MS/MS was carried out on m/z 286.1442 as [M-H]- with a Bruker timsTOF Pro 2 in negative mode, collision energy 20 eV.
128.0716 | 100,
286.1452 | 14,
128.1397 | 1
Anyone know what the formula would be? C17H21NO3. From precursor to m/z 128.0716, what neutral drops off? C11H10O. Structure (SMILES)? O=C(Cc1cccc(C2CC2)c1)NC1(C(=O)O)CCCC1.
